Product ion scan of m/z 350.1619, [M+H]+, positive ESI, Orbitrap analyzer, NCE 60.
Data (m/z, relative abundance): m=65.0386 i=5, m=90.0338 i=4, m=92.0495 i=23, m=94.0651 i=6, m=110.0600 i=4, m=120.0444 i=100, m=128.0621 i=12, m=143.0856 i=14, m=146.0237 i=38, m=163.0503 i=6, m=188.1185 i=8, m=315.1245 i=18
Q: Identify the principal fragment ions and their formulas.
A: 315.1245 C19H15N4O+; 188.1185 C11H14N3+; 146.0237 C8H4NO2+; 120.0444 C7H6NO+; 92.0495 C6H6N+
Q: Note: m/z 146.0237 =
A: C8H4NO2+
Q: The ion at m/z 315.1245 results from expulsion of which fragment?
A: H5NO
Q: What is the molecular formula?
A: C19H19N5O2
Q: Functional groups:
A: amide; urea; benzene ring; pyrazole
Q: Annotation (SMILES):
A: Cc1cc(C)cc(-c2cc(NC(=O)c3ccc(NC(N)=O)cc3)n[nH]2)c1
